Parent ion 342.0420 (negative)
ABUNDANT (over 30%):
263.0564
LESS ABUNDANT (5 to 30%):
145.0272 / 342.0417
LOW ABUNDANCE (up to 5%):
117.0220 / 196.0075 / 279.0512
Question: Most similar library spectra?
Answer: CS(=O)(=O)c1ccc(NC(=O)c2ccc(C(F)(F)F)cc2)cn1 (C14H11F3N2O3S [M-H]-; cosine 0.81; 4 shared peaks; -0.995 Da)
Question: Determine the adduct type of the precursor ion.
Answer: [M-H]-
Question: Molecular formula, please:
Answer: C15H12F3NO3S
Question: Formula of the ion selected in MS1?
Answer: C15H11F3NO3S-
Question: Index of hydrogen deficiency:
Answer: 9
Question: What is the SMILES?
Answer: CS(=O)(=O)c1ccc(NC(=O)c2cccc(C(F)(F)F)c2)cc1
Question: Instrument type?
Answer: Bruker timsTOF Pro 2
Question: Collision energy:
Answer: 40 eV
Question: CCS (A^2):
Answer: 175.9
